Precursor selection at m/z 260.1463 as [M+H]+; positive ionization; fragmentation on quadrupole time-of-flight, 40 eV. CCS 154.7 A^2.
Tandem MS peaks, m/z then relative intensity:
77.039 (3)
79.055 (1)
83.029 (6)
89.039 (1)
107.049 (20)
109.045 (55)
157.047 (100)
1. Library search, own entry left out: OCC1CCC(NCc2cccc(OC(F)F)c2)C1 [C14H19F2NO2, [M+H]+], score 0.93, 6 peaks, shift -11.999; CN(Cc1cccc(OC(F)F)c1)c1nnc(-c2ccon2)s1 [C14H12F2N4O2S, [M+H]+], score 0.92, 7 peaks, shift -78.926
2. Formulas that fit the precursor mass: C6H19F2N7S (-0.2 ppm), C10H20F3NO3 (-1.9 ppm), C13H19F2NO2 (+2.5 ppm); 9 CHNOPSFCl formulas within 10 ppm
3. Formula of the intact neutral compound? C13H19F2NO2
4. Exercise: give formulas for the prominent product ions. 157.047 C8H7F2O+, 109.045 C7H6F+, 107.049 C7H7O+
5. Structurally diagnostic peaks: 77.039 = phenyl
6. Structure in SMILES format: CC(C)N(CCO)Cc1cccc(OC(F)F)c1
